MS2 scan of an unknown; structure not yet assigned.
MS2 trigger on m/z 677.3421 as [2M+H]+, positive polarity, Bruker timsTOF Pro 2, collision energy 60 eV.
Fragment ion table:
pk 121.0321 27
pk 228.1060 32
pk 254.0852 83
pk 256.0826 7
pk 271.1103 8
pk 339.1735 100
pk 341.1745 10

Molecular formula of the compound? C17H26N2O3S
Inferred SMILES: Cc1cc(C(=O)NC2CCCC2)ccc1NCCCS(C)(=O)=O
